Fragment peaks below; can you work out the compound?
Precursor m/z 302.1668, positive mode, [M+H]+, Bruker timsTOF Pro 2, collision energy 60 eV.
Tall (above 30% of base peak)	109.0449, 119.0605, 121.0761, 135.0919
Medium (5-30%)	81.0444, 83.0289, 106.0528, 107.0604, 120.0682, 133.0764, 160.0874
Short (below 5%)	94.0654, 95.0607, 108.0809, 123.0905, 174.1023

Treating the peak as [M+H]+ leaves a neutral of 302.1668 - 1.0073 = 301.1595 Da.
Accurate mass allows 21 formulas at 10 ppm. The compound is C17H20FN3O (+1.6 ppm, 9 rings plus double bonds).
Working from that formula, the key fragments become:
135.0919 C8H11N2+, loss of C9H10FNO
133.0764 C8H9N2+, loss of C9H12FNO
121.0761 C7H9N2+, loss of C10H12FNO
120.0682 C7H8N2+, loss of C10H13FNO
119.0605 C7H7N2+, loss of C10H14FNO
109.0449 C7H6F+, loss of C10H15N3O; fluorobenzyl
107.0604 C6H7N2+, loss of C11H14FNO
106.0528 C6H6N2+, loss of C11H15FNO
81.0444 C4H5N2+, loss of C13H16FNO
Structure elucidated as CN(CC1CCn2ccnc2C1)C(=O)Cc1ccc(F)cc1; its formula is C17H20FN3O.
